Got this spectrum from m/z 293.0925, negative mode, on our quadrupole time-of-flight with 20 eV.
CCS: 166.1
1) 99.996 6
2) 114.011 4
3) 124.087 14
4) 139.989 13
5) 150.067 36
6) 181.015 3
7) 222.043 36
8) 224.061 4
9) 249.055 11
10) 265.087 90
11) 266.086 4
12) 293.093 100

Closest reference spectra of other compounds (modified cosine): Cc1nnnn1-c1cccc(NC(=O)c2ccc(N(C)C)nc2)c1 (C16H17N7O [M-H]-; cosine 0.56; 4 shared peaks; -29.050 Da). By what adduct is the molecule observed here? [M-H]-. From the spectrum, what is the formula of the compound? C12H15ClN6O. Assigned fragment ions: 265.087 C12H14ClN4O-; 249.055 C11H10ClN4O-; 224.061 C10H11ClN3O-; 150.067 C7H8N3O-; 139.989 C6H3ClNO-; 124.087 C6H10N3-; 114.011 C5H5ClN-; 99.996 C4H3ClN-. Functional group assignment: amide; secondary amine; pyrrolidine; aryl chloride. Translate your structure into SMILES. n1ccn(C2CNCC2NC(=O)c2cc(Cl)cn2C)n1.
